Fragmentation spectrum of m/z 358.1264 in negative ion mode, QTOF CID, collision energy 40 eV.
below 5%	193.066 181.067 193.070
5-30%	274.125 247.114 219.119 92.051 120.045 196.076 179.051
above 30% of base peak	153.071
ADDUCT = [M-H]-
CANDIDATE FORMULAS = C20H19F2NO3 (+1.0 ppm), C15H23ClFN5S (-2.8 ppm), C13H16F3N7O2 (+5.3 ppm), C10H20ClF6N5 (+7.1 ppm), C15H25F4NS2 (-7.7 ppm); 72 CHNOPSFCl formulas within 10 ppm
FORMULA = C20H19F2NO3
FRAGMENTS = 196.076 C13H10NO-; 153.071 C12H9-; 120.045 C7H6NO-
GROUPS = carboxylic acid; amide; benzene ring
SMILES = CC1(C)C(CNC(=O)c2ccccc2-c2ccccc2C(=O)O)C1(F)F
